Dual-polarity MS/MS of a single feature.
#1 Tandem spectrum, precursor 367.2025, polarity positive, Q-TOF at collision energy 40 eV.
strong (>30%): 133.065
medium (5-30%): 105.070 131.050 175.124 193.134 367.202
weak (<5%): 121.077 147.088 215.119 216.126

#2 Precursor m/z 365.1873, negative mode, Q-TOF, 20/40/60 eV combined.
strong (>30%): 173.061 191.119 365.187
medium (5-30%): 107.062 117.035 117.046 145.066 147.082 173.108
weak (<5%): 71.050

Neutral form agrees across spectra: 366.1952 from 367.2025 as [M+H]+, 366.1946 from 365.1873 as [M-H]-.
- Elemental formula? C22H26N2O3
- Identify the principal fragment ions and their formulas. from the [M+H]+ precursor, 193.134 C11H17N2O+; 175.124 C11H15N2+; 133.065 C9H9O+; 131.050 C9H7O+; 105.070 C8H9+
- Molecular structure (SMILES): O=C(CC1CCOc2ccccc21)Nc1ccccc1N1CCC(O)CC1
